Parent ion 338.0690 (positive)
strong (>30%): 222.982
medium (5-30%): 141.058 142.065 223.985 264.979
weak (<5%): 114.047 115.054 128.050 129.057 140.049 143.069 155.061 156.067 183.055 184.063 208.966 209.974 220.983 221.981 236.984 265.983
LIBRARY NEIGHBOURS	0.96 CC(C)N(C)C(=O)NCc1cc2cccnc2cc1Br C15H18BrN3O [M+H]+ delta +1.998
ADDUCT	[M+H]+
CANDIDATE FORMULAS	C10H13ClF5N3O2 (+0.2 ppm), C15H15NO6S (-0.8 ppm), C10H16ClN5O4S (+1.7 ppm); 92 CHNOPSFCl formulas within 10 ppm
FORMULA	C15H15NO6S
SMILES	O=C(O)c1cccc(S(=O)(=O)N2CCOCC2c2ccco2)c1
INSTRUMENT	Bruker timsTOF Pro 2
COLLISION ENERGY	60 eV
CCS	173.3
